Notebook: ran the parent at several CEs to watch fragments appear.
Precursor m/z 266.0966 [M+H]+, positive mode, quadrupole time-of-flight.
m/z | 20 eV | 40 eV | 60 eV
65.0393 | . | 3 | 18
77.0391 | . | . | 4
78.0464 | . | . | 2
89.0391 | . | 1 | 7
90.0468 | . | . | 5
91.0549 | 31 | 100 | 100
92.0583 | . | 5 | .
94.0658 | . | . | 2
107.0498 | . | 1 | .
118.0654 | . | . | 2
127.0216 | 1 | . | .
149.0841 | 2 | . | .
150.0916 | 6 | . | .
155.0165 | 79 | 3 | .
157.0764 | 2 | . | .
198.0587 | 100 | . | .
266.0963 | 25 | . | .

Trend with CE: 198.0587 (C9H12NO2S+) dominant early, 91.0549 (C7H7+) dominant late.
Fragments: 198.0587 C9H12NO2S+, 155.0165 C7H7O2S+, 91.0549 C7H7+
Formula: C12H15N3O2S
Smiles: n1(Cc2cccc(S(=O)(=O)N(C)C)c2)cccn1
Name: N,N-dimethyl-3-[(1H-pyrazol-1-yl)methyl]benzene-1-sulfonamide
